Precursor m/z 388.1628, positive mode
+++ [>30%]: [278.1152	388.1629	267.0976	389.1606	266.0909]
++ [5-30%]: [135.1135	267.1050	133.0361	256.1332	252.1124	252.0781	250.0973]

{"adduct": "[M+Na]+", "candidate_formulas": "C9H23F4N9S (+0.7 ppm), C21H23N3O3 (-1.0 ppm), C10H26ClF2N7O3 (-4.9 ppm), C18H33Cl2NS (+6.9 ppm), C16H29ClFN3OS (+8.7 ppm); 55 CHNOPSFCl formulas within 10 ppm", "formula": "C21H23N3O3", "smiles": "COc1cccc(COc2cccc(NCc3noc(C4CC4)n3)c2C)c1", "instrument": "Bruker timsTOF Pro 2", "collision_energy": "20 eV", "ccs": "186.4"}
